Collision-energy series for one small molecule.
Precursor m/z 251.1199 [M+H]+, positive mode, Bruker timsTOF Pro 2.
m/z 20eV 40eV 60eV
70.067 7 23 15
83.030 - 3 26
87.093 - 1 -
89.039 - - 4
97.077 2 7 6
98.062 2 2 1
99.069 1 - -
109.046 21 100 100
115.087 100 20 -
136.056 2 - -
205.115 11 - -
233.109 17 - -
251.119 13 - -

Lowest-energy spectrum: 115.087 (C5H11N2O+) on top. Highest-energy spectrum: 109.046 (C7H6F+) on top.
Question: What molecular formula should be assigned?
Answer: C13H15FN2O2
Question: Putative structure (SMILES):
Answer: O=C(Cc1ccccc1F)NC1CCCNC1=O
